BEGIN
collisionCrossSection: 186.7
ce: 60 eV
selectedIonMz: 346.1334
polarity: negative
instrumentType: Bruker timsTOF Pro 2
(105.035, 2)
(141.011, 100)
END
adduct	[M-H]-
candidate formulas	C18H22ClN3O2 (+1.8 ppm), C10H20F3N5O5 (-2.8 ppm), C8H23ClFN9OS (-3.5 ppm); 66 CHNOPSFCl formulas within 10 ppm
formula	C18H22ClN3O2
fragments	141.011 C7H6ClO-
rdbe	9
smiles	Cc1cc(OCCCC(=O)Nc2c3c(nn2C)CCC3)ccc1Cl
